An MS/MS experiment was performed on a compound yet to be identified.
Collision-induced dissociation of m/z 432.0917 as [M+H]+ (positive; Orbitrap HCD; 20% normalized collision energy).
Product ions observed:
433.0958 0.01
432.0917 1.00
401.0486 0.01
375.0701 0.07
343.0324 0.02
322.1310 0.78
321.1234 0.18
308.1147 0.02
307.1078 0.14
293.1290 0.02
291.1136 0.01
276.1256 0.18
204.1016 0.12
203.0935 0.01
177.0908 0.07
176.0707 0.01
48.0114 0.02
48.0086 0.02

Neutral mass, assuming [M+H]+: 432.0917 - 1.0073 = 431.0844 Da.
The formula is C20H22BrN3O3 (-0.1 ppm, RDBE 11).
Peak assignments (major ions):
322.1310 C19H18N2O3+, loss of CH5BrN
321.1234 C19H17N2O3+, loss of CH6BrN
307.1078 C18H15N2O3+, loss of C2H8BrN
276.1256 C18H16N2O+, loss of C2H7BrNO2
204.1016 C12H14NO2+, loss of C8H9BrN2O
This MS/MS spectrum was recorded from CNC(=O)N1N=C(c2ccc(Br)cc2)c2cc(OC)c(OC)cc2CC1C, which has the formula C20H22BrN3O3.
